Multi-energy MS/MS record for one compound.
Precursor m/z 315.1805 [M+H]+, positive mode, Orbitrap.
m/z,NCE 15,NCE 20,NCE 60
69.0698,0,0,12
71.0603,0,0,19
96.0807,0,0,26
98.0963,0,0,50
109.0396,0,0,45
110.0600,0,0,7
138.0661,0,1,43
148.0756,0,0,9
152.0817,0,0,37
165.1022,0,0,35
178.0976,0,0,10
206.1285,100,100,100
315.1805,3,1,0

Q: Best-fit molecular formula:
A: C17H22N4O2
Q: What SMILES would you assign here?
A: Cc1cccnc1OCC1CCN(c2cc(=O)n(C)cn2)CC1
Q: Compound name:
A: 3-methyl-6-(4-{[(3-methylpyridin-2-yl)oxy]methyl}piperidin-1-yl)-3,4-dihydropyrimidin-4-one
